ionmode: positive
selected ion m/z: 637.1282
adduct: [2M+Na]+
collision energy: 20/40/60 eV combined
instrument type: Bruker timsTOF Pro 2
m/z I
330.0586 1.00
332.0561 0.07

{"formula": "C12H15F2NO4S"}
